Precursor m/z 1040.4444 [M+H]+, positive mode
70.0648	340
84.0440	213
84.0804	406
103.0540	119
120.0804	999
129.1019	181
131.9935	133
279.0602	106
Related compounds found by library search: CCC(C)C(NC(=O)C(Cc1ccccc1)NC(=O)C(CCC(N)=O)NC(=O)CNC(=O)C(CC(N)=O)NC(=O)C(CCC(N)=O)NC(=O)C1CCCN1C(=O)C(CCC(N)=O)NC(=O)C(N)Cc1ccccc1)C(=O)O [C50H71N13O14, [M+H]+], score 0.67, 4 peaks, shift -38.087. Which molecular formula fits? C46H65N13O11S2. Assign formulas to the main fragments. 120.0804 C8H10N+; 70.0648 C4H8N+. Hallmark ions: 120.0804 = phenylalanine immonium; 70.0648 = pyrrolinium (proline/pyrrolidine immonium). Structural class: Amino acids, peptides, and analogues. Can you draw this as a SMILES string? NCCCCC(NC(=O)C1CCCN1C(=O)C1CSSCC(N)C(=O)NC(Cc2ccccc2)C(=O)NC(Cc2ccccc2)C(=O)NC(CCC(N)=O)C(=O)NC(CC(N)=O)C(=O)N1)C(=O)NCC(N)=O. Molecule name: Felypressin. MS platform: Orbitrap ID-X. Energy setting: NCE 60%.
